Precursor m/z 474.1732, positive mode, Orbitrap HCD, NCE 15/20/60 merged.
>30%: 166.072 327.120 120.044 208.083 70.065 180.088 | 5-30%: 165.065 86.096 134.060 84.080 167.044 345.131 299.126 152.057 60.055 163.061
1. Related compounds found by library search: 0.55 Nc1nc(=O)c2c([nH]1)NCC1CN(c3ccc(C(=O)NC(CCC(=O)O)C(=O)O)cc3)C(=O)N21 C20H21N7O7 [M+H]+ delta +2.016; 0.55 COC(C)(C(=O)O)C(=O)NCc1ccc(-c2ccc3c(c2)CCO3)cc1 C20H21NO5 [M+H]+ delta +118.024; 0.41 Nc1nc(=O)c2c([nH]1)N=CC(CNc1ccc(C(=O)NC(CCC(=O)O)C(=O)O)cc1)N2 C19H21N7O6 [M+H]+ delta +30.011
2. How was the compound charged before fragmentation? [M+H]+
3. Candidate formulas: C20H23N7O7 (+0.1 ppm), C28H27NO4S (-0.3 ppm), C19H27F4NO8 (-2.9 ppm), C22H32ClNO6S (+4.3 ppm); 131 CHNOPSFCl formulas within 5 ppm
4. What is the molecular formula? C20H23N7O7
5. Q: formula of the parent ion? C20H24N7O7+
6. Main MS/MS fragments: 345.131 C15H17N6O4+, 327.120 C15H15N6O3+, 208.083 C8H10N5O2+, 180.088 C7H10N5O+, 167.044 C5H5N5O2+, 166.072 C6H8N5O+, 134.060 C8H8NO+, 120.044 C7H6NO+
7. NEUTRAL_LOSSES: C5H7NO3 (pyroglutamic acid) to 345.131
8. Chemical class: Pterins and derivatives
9. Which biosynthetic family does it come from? Alkaloids > Pseudoalkaloids
10. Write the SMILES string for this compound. Nc1nc(=O)c2c([nH]1)NCC(CNc1ccc(C(=O)NC(CCC(=O)O)C(=O)O)cc1)N2C=O
11. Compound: Calcium levofolinate
